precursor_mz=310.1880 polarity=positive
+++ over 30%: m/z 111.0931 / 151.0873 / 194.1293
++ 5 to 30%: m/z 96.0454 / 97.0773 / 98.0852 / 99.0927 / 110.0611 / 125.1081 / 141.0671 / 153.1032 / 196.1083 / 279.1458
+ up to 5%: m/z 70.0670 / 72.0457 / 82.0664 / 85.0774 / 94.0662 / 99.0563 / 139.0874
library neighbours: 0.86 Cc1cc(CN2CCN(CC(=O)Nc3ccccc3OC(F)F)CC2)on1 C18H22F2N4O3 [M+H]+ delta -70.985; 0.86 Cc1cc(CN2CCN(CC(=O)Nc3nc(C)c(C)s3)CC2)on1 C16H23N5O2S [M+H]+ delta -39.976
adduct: [M+H]+
formula: C14H23N5O3
precursor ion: C14H24N5O3+
smiles: CNC(=O)NC(=O)CCN1CCN(Cc2cc(C)no2)CC1
instrument: Bruker timsTOF Pro 2
collision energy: 40 eV
ccs: 176.6
